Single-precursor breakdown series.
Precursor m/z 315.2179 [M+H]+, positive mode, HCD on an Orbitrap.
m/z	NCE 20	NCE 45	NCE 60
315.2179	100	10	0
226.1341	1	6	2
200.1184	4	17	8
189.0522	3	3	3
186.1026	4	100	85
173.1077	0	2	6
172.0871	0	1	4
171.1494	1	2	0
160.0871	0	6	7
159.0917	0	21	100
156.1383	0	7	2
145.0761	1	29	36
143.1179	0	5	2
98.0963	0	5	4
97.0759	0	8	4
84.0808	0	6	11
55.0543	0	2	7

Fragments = 200.1184 C12H14N3+, 186.1026 C11H12N3+, 145.0761 C9H9N2+, 84.0808 C5H10N+
Formula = C18H26N4O
Smiles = Cc1ccc2ncnc(N3CCN(CC(C)(C)O)CC3C)c2c1
